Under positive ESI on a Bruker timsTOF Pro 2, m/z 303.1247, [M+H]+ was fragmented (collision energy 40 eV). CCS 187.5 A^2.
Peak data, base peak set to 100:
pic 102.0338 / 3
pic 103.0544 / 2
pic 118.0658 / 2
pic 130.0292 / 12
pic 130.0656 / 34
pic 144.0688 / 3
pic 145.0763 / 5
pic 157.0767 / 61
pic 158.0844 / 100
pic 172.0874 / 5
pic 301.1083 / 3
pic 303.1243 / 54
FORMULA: C18H14N4O
SMILES: N#Cc1ccc(C(=O)NCc2ccc(-n3ccnc3)cc2)cc1
